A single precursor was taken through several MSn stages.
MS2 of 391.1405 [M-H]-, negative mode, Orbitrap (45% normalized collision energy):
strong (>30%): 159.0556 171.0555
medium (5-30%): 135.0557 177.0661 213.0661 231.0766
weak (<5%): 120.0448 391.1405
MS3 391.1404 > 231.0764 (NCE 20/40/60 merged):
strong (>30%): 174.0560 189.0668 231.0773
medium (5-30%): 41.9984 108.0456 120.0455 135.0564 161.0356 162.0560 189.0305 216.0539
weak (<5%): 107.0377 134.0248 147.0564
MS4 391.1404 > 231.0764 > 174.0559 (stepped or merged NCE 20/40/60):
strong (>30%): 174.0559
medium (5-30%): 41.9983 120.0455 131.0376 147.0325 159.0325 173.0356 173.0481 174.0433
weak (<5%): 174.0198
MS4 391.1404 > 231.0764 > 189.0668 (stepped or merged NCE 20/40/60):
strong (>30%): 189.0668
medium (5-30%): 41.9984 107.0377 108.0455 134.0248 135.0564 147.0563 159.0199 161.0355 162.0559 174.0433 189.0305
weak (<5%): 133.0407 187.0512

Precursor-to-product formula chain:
C21H19N4O4- -(C9H8N2O)-> C12H11N2O3- -(C2H3NO)-> C10H8NO2-
C21H19N4O4- -(C9H8N2O)-> C12H11N2O3- -(C2H2O)-> C10H9N2O2-
{"formula": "C21H20N4O4", "smiles": "CN1C(=O)COc2cc(NC(=O)CCCc3nc(=O)c4ccccc4[nH]3)ccc21"}
